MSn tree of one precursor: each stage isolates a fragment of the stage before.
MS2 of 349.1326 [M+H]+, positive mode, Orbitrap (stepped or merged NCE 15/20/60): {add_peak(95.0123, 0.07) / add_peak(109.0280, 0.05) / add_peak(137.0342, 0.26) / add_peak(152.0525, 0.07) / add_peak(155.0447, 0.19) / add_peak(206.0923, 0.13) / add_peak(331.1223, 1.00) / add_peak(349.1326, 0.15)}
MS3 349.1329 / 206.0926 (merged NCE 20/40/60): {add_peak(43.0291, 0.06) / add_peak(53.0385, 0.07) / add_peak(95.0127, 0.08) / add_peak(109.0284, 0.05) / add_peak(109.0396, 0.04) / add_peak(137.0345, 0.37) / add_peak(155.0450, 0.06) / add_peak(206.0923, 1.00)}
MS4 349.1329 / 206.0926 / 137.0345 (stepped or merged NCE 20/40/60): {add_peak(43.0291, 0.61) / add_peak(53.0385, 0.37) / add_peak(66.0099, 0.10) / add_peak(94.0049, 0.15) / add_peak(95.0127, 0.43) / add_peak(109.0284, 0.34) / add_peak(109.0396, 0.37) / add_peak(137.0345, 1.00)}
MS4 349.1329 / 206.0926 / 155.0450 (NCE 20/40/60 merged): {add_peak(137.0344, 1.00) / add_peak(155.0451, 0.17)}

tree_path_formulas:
C16H21N4O3S+, minus C6H9NOS gives C10H12N3O2+, minus C4H7N gives C6H5N2O2+
Question: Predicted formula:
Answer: C16H20N4O3S
Question: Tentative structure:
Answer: Cn1nc(C(=O)N2CCN(CC(O)c3cccs3)CC2)ccc1=O
